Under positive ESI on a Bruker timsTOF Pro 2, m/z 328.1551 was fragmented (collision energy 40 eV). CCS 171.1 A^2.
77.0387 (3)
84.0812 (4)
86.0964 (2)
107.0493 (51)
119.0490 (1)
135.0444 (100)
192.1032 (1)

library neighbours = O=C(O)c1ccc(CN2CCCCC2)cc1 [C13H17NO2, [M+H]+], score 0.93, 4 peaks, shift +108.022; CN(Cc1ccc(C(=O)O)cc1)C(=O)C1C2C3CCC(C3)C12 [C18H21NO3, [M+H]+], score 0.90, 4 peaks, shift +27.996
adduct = [M+H]+
neutral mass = 327.1471
candidate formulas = C19H21NO4 (+2.3 ppm), C9H19F2N7O4 (+3.6 ppm), C12H26FN3O2S2 (+8.5 ppm); 38 CHNOPSFCl formulas within 10 ppm
formula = C19H21NO4
smiles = CCN(Cc1ccc(C(=O)O)cc1)CC1COc2ccccc2O1
name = 4-({[(2,3-dihydro-1,4-benzodioxin-2-yl)methyl](ethyl)amino}methyl)benzoic acid
